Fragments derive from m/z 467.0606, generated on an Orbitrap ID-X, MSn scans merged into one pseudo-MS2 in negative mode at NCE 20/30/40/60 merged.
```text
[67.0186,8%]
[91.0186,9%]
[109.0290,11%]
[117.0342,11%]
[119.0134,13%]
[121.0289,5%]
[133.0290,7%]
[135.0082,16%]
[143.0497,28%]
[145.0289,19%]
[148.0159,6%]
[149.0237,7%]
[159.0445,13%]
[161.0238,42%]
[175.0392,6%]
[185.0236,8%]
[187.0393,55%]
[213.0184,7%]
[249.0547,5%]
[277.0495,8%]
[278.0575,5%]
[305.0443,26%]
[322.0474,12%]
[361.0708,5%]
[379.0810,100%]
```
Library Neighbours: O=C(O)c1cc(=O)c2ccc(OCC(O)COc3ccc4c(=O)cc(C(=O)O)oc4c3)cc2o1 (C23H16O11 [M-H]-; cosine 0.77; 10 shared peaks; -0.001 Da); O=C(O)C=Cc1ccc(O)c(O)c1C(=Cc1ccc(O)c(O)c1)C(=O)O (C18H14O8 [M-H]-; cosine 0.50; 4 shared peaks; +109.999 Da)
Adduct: [M-H]-
Formula: C23H16O11
Precursor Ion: C23H15O11-
Fragments: 379.0810 C21H15O7-; 187.0393 C11H7O3-; 185.0236 C11H5O3-; 161.0238 C9H5O3-; 159.0445 C10H7O2-; 145.0289 C9H5O2-; 133.0290 C8H5O2-; 117.0342 C8H5O-
Class: Benzopyrans / 1-benzopyrans
Smiles: O=C(O)c1cc(=O)c2c(OCC(O)COc3cccc4oc(C(=O)O)cc(=O)c34)cccc2o1
Name: cromolyn
